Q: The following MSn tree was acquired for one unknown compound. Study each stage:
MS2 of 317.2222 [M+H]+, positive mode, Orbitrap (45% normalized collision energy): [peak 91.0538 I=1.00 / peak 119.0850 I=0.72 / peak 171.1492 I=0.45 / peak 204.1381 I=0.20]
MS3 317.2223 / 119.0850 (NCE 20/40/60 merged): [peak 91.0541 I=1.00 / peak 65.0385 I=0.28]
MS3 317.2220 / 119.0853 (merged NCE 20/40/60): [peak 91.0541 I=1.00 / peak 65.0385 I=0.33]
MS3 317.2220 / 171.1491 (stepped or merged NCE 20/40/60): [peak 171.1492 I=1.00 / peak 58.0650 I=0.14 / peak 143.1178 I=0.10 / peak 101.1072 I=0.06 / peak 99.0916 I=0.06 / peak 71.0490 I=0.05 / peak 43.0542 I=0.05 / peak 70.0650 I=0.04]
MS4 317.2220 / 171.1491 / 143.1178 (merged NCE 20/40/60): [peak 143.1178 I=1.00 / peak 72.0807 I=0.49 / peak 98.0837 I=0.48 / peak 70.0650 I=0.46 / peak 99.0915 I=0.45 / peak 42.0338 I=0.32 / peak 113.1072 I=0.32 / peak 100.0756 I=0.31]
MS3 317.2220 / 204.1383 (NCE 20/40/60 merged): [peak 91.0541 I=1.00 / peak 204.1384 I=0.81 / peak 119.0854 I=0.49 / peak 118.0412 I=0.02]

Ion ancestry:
C19H29N2O2+, minus C10H18N2O2 gives C9H11+
C19H29N2O2+, minus C10H18N2O2 gives C9H11+
C19H29N2O2+, minus C10H10O gives C9H19N2O+, minus C2H4 gives C7H15N2O+
C19H29N2O2+, minus C6H11NO gives C13H18NO+
Anyone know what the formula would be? C19H28N2O2
Structure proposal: CCC(C(=O)N1CCCN(C2CCOC2)CC1)c1ccccc1
